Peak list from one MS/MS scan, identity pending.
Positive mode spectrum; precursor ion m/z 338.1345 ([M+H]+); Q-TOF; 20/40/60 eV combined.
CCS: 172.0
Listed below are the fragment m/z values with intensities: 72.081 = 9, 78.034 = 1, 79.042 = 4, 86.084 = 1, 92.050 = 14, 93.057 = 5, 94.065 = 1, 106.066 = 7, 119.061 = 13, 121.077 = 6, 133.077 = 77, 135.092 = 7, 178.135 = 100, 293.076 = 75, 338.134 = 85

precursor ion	C16H21FN3O2S+
neutral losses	C2H7N (dimethylamine or ethylamine) to 293.076
formula	C16H20FN3O2S
smiles	CN(C)CCN(Cc1ccccn1)S(=O)(=O)c1cccc(F)c1
name	N-[2-(dimethylamino)ethyl]-3-fluoro-N-[(pyridin-2-yl)methyl]benzene-1-sulfonamide
